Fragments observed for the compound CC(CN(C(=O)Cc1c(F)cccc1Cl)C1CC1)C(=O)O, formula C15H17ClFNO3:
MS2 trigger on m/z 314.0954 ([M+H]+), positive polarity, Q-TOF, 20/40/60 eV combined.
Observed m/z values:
above 30% of base peak:
143.006 [C7H5ClF+],296.085 [C15H16ClFNO2+]
5-30%:
70.066 [C4H8N+],107.030 [C7H4F+],126.092 [C7H12NO+],144.102 [C7H14NO2+],240.060 [C12H12ClFNO+]
below 5%:
98.097 [C6H12N+],108.037 [C7H5F+],116.991
CCS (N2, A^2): 164.3
